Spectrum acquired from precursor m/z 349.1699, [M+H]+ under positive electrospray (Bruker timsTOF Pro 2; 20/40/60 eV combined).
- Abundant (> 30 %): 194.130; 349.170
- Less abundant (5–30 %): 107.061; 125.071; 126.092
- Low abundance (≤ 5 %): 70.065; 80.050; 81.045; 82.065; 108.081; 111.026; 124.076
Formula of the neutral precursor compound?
C17H24N4O2S
What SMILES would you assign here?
CC(C(=O)NCCc1cccs1)N1CCOC(Cn2cccn2)C1
